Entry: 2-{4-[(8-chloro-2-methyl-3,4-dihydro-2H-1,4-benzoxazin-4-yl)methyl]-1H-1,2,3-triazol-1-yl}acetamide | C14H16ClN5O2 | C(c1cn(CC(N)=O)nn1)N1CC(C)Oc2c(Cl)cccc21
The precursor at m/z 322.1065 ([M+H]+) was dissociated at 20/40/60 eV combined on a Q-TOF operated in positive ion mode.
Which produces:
#m/z (Th)	Rel. Int.
83.061	705
120.045	77
149.084	80
154.006	335
170.060	109
180.022	161
183.045	308
184.052	246
184.076	82
220.053	854
249.080	121
322.107	1000
CCS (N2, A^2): 175.7
